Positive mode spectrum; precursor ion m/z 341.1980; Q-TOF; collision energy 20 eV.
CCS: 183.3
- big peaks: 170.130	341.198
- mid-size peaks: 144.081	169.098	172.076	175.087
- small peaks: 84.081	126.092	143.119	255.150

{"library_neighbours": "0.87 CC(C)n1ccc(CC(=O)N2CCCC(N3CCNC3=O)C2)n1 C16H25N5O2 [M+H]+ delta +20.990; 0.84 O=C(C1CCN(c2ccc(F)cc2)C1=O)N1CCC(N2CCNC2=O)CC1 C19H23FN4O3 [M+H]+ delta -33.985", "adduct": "[M+H]+", "neutral_mass": "340.1899", "formula": "C19H24N4O2", "smiles": "c1cc(C)cc2[nH]cc(CC(=O)N3CCC(N4CCNC4=O)CC3)c12"}
